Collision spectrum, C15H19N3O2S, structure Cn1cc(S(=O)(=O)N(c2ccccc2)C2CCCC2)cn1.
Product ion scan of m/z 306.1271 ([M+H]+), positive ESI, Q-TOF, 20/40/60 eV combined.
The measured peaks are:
30-100% | 93.058 [C6H7N+] 238.065 [C10H12N3O2S+] 306.128 [C15H20N3O2S+]
5-30% | 81.046 [C4H5N2+] 82.054 [C4H6N2+] 92.051 [C6H6N+] 132.082 [C9H10N+] 145.007 [C4H5N2O2S+] 160.113 [C11H14N+] 161.120 [C11H15N+]
0-5% | 117.058 [C8H7N+] 118.066 [C8H8N+] 119.074 [C8H9N+]
Collision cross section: 241.7
